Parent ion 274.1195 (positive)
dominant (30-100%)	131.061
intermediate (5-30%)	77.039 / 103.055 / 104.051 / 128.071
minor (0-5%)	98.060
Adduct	[M+H]+
Neutral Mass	273.1113
Candidate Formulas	C8H21Cl2N5O (-0.3 ppm), C12H20NO4P (-2.8 ppm), C14H15N3O3 (+3.2 ppm), C12H12FN7 (-5.9 ppm); 24 CHNOPSFCl formulas within 10 ppm
Formula	C14H15N3O3
Precursor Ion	C14H16N3O3+
Smiles	O=C(Cn1ncc2ccccc21)N1CCC(C(=O)O)C1
Instrument	Bruker timsTOF Pro 2
Collision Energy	40 eV
Ccs	161.9
